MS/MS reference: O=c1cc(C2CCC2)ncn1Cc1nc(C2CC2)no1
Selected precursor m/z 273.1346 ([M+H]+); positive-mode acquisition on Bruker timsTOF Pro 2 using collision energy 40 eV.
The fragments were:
77.039(52)
79.056(34)
95.061(72) <C5H7N2+>
96.045(1000)
105.046(50) <C6H5N2+>
107.061(119) <C6H7N2+>
108.045(59) <C6H6NO+>
122.072(83)
123.056(57) <C6H7N2O+>
124.076(232)
135.056(406) <C7H7N2O+>
148.050(34)
163.051(147)
163.087(38) <C9H11N2O+>
188.082(39)
245.105(105) <C12H13N4O2+>
Ion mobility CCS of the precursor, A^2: 170.0
